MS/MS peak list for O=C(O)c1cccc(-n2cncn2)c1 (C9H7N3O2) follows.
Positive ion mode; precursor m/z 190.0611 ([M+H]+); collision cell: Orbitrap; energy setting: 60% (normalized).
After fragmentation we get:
[65.038,100];[70.040,21];[75.023,5];[77.038,4];[79.054,7];
[89.038,3];[90.034,9];[91.054,7];[92.049,11];[95.049,16];
[104.049,7];[105.044,4];[107.049,7];[111.044,3];[117.044,11];
[119.060,6];[121.028,8];[135.044,4];[144.055,6];[190.061,5]
